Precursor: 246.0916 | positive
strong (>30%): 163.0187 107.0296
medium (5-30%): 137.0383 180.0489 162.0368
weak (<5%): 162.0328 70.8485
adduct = [M+H-CH3OH]+
formula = C15H16FNO3
smiles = COCC(NC(=O)c1cc2cc(F)ccc2o1)C1CC1
instrument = Bruker timsTOF Pro 2
collision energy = 40 eV
ccs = 151.6
